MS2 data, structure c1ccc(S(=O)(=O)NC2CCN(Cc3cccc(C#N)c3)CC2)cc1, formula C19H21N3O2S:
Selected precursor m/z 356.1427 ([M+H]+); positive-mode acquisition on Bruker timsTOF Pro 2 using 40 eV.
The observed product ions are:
large (over 30%): 116.050	199.124
medium (5 to 30%): 82.065	145.077
small (up to 5%): 89.039
